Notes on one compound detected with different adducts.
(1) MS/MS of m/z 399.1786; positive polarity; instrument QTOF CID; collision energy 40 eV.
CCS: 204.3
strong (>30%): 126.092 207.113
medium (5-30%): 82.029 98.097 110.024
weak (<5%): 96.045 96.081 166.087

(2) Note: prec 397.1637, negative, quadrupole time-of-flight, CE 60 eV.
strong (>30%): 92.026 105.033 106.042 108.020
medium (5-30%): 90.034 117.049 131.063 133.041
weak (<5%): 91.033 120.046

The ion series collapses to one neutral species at 398.1713 from 399.1786 as [M+H]+; 398.1710 from 397.1637 as [M-H]-.
MolecularFormula: C19H22N6O4. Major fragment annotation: from the [M-H]- precursor, 131.063 C8H7N2-; 108.020 C4H2N3O-; 106.042 C5H4N3-; 105.033 C7H5O-; 92.026 C4H2N3-. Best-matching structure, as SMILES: Cc1cc(C(=O)Nc2cnn(CC3CCCCN3C(=O)c3cc(C)no3)c2)on1.
